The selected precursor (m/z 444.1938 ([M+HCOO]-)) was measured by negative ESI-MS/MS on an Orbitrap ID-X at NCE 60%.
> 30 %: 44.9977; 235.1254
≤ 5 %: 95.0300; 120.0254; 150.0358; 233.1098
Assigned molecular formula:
C22H26FN3O3
What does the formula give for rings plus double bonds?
11
What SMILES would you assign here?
COc1cccc(CNC(=O)N2CCC(C(=O)NCc3ccc(F)cc3)CC2)c1
